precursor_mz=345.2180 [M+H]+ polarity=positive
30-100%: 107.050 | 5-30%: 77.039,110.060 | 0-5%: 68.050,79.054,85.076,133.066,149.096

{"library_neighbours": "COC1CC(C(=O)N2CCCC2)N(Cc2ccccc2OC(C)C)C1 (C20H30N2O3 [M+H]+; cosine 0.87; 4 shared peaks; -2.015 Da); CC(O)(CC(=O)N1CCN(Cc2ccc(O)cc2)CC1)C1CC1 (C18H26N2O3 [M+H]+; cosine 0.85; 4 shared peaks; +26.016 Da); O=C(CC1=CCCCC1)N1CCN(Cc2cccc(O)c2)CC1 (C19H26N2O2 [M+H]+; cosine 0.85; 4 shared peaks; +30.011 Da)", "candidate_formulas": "C12H30ClFN6O2 (+1.3 ppm), C20H28N2O3 (+2.1 ppm), C10H26F2N8O3 (+3.3 ppm), C25H28O (-9.6 ppm), C16H24N8O (+9.9 ppm); 27 CHNOPSFCl formulas within 10 ppm", "formula": "C20H28N2O3", "precursor_ion": "C20H29N2O3+", "diagnostic_ions": "107.050 = hydroxybenzyl, 77.039 = phenyl", "smiles": "Cc1noc(C)c1CC(=O)NC(C)CCc1ccc(OC(C)C)cc1", "instrument": "Bruker timsTOF Pro 2", "collision_energy": "60 eV", "ccs": "175.7"}
